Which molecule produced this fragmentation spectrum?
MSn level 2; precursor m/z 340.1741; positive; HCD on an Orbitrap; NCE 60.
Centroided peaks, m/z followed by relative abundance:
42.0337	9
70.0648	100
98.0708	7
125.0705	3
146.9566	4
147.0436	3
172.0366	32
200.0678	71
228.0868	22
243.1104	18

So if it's [M+H]+, the molecule itself is 340.1741 - 1.0073 = 339.1668 Da.
Formula: C16H20F3N5, -0.8 ppm, RDBE 8 (one of 14 candidates at 5 ppm).
Fragment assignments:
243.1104 C12H14F3N2+, loss of C4H7N3
228.0868 C11H11F3N2+, loss of C5H10N3
200.0678 C10H9F3N+, loss of C6H12N4
172.0366 C8H5F3N+, loss of C8H16N4
98.0708 C4H8N3+, loss of C12H13F3N2
70.0648 C4H8N+, loss of C12H13F3N4
42.0337 C2H4N+, loss of C14H17F3N4
Correct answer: Cc1nnc(CN2CCN(c3cccc(C(F)(F)F)c3)CC2)n1C with formula C16H20F3N5
